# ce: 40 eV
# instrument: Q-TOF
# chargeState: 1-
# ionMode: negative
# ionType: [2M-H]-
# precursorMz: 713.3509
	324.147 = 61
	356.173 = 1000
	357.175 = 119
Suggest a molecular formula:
C18H23N5O3
Label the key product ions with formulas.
356.173 C18H22N5O3-, 324.147 C17H18N5O2-
Unsaturation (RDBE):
10
Report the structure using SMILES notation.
COC1CN(C(=O)c2ccc(OC3CCCC3)nc2)CC1c1c[nH]nn1
